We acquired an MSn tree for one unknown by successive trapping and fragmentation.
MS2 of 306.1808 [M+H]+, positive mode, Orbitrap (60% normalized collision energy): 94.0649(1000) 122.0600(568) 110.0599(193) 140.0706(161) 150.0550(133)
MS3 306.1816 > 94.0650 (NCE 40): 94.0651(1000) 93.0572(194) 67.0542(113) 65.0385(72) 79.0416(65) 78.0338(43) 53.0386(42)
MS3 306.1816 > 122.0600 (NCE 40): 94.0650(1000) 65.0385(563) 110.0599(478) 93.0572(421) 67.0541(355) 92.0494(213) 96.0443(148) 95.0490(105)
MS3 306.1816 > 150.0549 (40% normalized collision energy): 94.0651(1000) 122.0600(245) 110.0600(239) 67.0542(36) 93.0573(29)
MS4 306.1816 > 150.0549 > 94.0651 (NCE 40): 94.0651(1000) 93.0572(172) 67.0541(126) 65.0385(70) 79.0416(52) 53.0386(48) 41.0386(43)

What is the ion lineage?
C16H24N3O3+ -(C10H16N2O3)-> C6H8N+
C16H24N3O3+ -(C9H16N2O2)-> C7H8NO+
C16H24N3O3+ -(C8H16N2O)-> C8H8NO2+ -(C2O2)-> C6H8N+
1. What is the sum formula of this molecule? C16H23N3O3
2. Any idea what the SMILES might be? Cc1ccn(CC(=O)N2CCNC(=O)C2CC(C)C)c(=O)c1
3. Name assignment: 4-[2-(4-methyl-2-oxo-1,2-dihydropyridin-1-yl)acetyl]-3-(2-methylpropyl)piperazin-2-one
